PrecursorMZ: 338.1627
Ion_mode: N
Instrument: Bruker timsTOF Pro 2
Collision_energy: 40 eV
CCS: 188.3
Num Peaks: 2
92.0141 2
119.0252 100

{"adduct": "[M-H]-", "formula": "C18H21N5O2", "groups": "amide; nitrile; pyridine; pyrrolidine; pyrazole", "smiles": "c1c(C(C)(C)C)n[nH]c1C(=O)N1CCC(Oc2ccc(C#N)cn2)C1"}
